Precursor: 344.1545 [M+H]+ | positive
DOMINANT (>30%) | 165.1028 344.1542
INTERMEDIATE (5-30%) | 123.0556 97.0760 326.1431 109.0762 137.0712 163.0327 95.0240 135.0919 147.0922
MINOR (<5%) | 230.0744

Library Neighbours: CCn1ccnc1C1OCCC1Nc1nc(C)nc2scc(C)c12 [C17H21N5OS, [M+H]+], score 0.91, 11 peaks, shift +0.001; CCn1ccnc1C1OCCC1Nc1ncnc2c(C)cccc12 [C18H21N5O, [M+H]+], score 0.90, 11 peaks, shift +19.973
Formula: C17H21N5OS
Groups: thiophene, imidazole, pyrimidine
Smiles: CCc1nc(NC2CCOC2c2nccn2CC)c2ccsc2n1
Instrument: Bruker timsTOF Pro 2
Collision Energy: stepped 20/40/60 eV
Ccs: 180.8
